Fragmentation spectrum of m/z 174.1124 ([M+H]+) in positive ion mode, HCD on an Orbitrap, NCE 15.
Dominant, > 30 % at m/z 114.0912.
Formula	C8H15NO3
Fragments	114.0912 C6H12NO+
Smiles	CC(=O)NCCCCCC(=O)O
Name	6-Acetamidohexanoic acid
